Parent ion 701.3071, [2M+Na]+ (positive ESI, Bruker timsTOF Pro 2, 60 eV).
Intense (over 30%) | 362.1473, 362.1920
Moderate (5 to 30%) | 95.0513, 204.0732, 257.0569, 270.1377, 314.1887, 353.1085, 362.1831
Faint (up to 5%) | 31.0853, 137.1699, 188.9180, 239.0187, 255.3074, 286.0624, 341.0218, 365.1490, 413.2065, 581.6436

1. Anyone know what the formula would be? C19H21N3O3
2. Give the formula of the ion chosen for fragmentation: C38H42N6NaO6+
3. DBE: 11
4. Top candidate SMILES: Cc1ccc(CN(C)C(=O)c2ccc3c(c2)[nH]c(=O)n3CC2CC2)o1
